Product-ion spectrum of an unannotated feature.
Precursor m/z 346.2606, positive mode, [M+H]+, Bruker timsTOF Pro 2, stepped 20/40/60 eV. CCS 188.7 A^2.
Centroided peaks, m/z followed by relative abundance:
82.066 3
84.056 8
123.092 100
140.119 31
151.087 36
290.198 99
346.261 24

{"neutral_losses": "C4H8 (butene) to 290.198", "formula": "C19H31N5O", "smiles": "Cc1nn(C)c(C)c1CC(=O)Nc1cc(C(C)(C)C)nn1C(C)(C)C"}
